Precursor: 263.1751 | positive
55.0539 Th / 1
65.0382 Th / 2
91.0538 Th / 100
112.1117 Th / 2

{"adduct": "[M+H]+", "formula": "C15H22N2O2", "precursor_ion": "C15H23N2O2+", "fragments": "91.0538 C7H7+", "smiles": "c1cccc(COC(=O)N2CC(N)CC(C)(C)C2)c1", "instrument": "Orbitrap ID-X", "collision_energy": "NCE 60"}
